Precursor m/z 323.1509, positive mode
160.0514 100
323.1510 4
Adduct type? [M+H]+. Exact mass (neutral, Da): 322.1430. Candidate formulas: C15H19FN4O3 (-1.5 ppm), C18H18N4O2 (+2.0 ppm), C18H26OS2 (+3.5 ppm), C13H16F2N8 (-9.2 ppm), C16H28Cl2O2 (-9.3 ppm); 39 CHNOPSFCl formulas within 10 ppm. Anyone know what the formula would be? C18H18N4O2. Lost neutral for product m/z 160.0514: C10H13NO. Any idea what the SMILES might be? Cc1nn2cccnc2c1C(=O)N1CCOC(c2ccccc2)C1. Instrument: Bruker timsTOF Pro 2. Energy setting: 20 eV. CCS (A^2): 174.9.
